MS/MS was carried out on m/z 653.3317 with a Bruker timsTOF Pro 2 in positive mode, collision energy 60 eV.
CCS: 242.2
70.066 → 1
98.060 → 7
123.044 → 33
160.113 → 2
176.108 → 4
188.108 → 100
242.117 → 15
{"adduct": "[2M+H]+", "formula": "C19H22N2O3", "precursor_ion": "C38H45N4O6+", "fragments": "242.117 C15H16NO2+; 188.108 C12H14NO+; 176.108 C11H14NO+; 123.044 C7H7O2+; 98.060 C5H8NO+", "smiles": "CCc1occc1C(=O)NCc1ccc(CN2CCCC2=O)cc1"}
